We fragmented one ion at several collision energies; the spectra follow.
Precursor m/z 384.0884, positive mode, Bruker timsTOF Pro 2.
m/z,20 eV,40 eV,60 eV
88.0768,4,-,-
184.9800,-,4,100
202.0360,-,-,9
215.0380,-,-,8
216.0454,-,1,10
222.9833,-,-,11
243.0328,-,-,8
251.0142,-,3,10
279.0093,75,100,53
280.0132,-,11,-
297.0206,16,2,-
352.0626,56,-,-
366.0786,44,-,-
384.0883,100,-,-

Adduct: [M+H]+
Formula: C17H19Cl2N3O3
Smiles: COCC(O)CNC(=O)c1nn(-c2ccc(Cl)cc2Cl)c2c1CCC2
